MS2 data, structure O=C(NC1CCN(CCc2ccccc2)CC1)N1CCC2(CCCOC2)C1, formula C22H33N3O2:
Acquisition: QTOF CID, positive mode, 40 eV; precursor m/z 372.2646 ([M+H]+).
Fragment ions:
105.070;411
114.055;38
138.092;68
139.087;54
142.123;47
168.102;83
186.128;26
188.144;451
231.150;999
251.176;40
372.265;21
Collision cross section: 195.3
